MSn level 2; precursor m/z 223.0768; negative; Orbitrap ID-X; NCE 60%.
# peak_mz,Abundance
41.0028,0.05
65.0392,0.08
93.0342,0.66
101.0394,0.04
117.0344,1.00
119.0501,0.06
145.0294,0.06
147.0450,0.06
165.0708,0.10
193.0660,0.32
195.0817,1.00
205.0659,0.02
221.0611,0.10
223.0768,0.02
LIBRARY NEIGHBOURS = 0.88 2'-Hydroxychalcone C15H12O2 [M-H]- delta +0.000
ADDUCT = [M-H]-
FORMULA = C15H12O2
PRECURSOR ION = C15H11O2-
FRAGMENTS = 195.0817 C14H11O-; 145.0294 C9H5O2-; 117.0344 C8H5O-; 93.0342 C6H5O-; 65.0392 C5H5-
SMILES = O=C(C=Cc1ccccc1O)c1ccccc1
NAME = 2-Hydroxychalcone
